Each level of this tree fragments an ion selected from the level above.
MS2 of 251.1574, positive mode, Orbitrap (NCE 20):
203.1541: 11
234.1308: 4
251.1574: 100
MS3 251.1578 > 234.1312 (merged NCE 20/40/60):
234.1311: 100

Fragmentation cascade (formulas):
C14H23N2S+ -(H3N)-> C14H20NS+
- Precursor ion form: [M+H]+
- Assigned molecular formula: C14H22N2S
- 2D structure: CSC1=NC2(CCCCC2)C2=C(CCCC2)N1
